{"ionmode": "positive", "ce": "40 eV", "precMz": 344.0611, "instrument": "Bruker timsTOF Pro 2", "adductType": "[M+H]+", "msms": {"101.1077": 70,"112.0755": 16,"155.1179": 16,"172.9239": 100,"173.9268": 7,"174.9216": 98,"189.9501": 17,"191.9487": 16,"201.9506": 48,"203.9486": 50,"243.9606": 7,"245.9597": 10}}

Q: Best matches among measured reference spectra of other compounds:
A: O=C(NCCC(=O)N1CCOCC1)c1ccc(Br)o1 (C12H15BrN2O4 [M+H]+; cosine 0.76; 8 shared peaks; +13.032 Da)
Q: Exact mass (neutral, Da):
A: 343.0532
Q: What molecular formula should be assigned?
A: C13H18BrN3O3
Q: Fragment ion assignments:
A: 201.9506 C6H5BrNO2+, 189.9501 C5H5BrNO2+, 172.9239 C5H2BrO2+, 155.1179 C8H15N2O+, 101.1077 C5H13N2+
Q: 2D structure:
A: C1CN(C(=O)CCNC(=O)c2ccc(Br)o2)CCN1C
